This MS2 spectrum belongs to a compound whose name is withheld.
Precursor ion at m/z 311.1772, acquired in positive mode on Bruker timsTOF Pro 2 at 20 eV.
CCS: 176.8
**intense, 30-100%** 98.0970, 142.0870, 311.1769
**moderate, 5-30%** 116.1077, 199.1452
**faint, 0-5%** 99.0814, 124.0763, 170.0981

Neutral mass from [M+H]+: 311.1772 - 1.0073 = 310.1699 Da.
Formula: C16H23FN2O3, +2.1 ppm, RDBE 6 (one of 26 candidates at 10 ppm).
Peak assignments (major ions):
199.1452 C10H19N2O2+, loss of C6H5FO
170.0981 C9H13FNO+, loss of C7H11NO2
142.0870 C7H12NO2+, loss of C9H12FNO
116.1077 C6H14NO+, loss of C10H10FNO2
98.0970 C6H12N+, loss of C10H12FNO3
The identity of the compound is CC(COc1ccc(F)cc1)NC(=O)N1CCC(C(C)O)C1, formula C16H23FN2O3.
